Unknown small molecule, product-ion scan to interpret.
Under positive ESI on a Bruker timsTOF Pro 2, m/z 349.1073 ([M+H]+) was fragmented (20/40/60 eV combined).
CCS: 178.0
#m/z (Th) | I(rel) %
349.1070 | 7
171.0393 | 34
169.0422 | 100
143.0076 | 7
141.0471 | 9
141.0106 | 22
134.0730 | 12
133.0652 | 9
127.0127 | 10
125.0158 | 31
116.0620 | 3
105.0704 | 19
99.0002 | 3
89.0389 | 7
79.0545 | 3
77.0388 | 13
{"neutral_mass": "348.0989", "fragments": "169.0422 C9H10ClO+, 141.0106 C7H6ClO+, 125.0158 C7H6Cl+, 105.0704 C8H9+, 77.0388 C6H5+", "diagnostic_ions": "125.0158 = chlorobenzyl; 77.0388 = phenyl", "formula": "C16H17ClN4O3", "groups": "benzene ring; imidazole; pyrimidine; aryl chloride", "name": "7-[(2-chloro-6-ethoxyphenyl)methyl]-1,3-dimethyl-2,3,6,7-tetrahydro-1H-purine-2,6-dione", "smiles": "C(c1c(Cl)cccc1OCC)n1cnc2c1c(=O)n(C)c(=O)n2C"}
